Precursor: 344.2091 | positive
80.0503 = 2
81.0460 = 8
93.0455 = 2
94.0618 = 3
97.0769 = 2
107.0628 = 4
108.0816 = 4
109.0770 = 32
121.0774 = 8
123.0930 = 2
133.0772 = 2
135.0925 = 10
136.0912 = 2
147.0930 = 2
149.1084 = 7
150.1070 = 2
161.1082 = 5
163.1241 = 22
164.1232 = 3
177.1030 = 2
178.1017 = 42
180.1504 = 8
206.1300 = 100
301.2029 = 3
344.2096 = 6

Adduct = [M+H]+
Neutral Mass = 343.2008
Formula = C18H25N5O2
Fragments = 206.1300 C11H16N3O+; 163.1241 C10H15N2+; 109.0770 C6H9N2+
Name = N-(5-cyclopropyl-3-methyl-1,2-oxazol-4-yl)-4-(1-ethyl-1H-pyrazol-4-yl)piperidine-1-carboxamide
Smiles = n1cc(C2CCN(C(=O)Nc3c(C)noc3C3CC3)CC2)cn1CC
Instrument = Bruker timsTOF Pro 2
Collision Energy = stepped 20/40/60 eV
Ccs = 189.1
